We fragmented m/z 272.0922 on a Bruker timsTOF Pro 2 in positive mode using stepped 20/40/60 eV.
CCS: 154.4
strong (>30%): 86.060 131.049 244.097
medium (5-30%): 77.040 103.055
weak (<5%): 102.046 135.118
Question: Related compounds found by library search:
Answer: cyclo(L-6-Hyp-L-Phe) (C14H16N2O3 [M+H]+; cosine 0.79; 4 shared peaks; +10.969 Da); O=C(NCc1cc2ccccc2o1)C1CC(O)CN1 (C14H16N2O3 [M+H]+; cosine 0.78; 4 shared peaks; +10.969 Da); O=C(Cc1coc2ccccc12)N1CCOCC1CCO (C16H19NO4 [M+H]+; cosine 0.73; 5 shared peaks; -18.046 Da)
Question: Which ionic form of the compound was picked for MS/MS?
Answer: [M+H-NH3]+
Question: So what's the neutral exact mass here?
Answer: 288.1110
Question: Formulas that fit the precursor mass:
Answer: C15H16N2O4 (+1.6 ppm), C9H17N6O3P (+5.2 ppm), C10H16F4N2O3 (+6.1 ppm); 38 CHNOPSFCl formulas within 10 ppm
Question: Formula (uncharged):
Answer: C15H16N2O4
Question: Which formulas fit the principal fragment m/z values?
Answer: 244.097 C14H14NO3+; 131.049 C9H7O+; 103.055 C8H7+; 86.060 C4H8NO+; 77.040 C6H5+
Question: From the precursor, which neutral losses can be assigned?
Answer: CO (carbon monoxide) to 244.097
Question: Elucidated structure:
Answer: NC(=O)C1COCCN1C(=O)Cc1coc2ccccc12
Question: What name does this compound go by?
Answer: 4-[2-(1-benzofuran-3-yl)acetyl]morpholine-3-carboxamide
